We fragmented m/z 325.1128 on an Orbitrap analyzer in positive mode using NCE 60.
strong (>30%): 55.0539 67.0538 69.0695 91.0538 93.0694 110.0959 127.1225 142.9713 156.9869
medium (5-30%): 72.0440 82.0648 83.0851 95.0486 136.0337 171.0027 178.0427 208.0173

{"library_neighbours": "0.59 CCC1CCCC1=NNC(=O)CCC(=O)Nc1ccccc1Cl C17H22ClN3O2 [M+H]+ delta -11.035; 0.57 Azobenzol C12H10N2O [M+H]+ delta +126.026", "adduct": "[M+H]+", "candidate_formulas": "C11H21ClF4N2S (+1.6 ppm), C14H14F6N2 (-1.8 ppm), C16H21ClN2OS (-2.4 ppm), C8H20Cl2F2N6O (+3.6 ppm); 31 CHNOPSFCl formulas within 5 ppm", "formula": "C16H21ClN2OS", "fragments": "142.9713 C6H4ClS+; 127.1225 C7H15N2+; 110.0959 C7H12N+; 91.0538 C7H7+; 69.0695 C5H9+", "smiles": "C(=O)(CCSc1ccc(Cl)cc1)NN=C1CCCCCC1"}
